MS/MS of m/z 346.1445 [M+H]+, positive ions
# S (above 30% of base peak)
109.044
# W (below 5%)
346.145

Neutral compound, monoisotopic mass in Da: 345.1376. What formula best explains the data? C19H20FNO4. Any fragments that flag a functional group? 109.044 = fluorobenzyl. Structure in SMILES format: CC1CCN(C(=O)c2cc(=O)c(OCc3ccc(F)cc3)co2)CC1. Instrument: Orbitrap ID-X. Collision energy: NCE 15.
